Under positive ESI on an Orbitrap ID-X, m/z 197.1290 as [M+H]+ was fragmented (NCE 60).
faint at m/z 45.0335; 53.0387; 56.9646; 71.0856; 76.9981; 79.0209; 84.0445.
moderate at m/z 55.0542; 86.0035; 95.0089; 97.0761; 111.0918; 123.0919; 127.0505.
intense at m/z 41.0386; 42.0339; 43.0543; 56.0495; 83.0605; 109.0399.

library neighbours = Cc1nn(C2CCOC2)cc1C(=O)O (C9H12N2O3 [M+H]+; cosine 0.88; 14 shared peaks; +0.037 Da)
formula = C10H16N2O2
fragments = 109.0399 C5H5N2O+; 83.0605 C4H7N2+; 55.0542 C4H7+; 43.0543 C3H7+; 41.0386 C3H5+
smiles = Cc1c(C(=O)O)cnn1C(C)C(C)C
